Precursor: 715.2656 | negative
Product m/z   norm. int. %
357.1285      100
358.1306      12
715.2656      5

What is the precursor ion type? [2M-H]-. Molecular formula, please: C16H23FN2O4S. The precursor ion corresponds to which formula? C32H45F2N4O8S2-. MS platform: Bruker timsTOF Pro 2. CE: 20 eV. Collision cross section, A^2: 255.8.
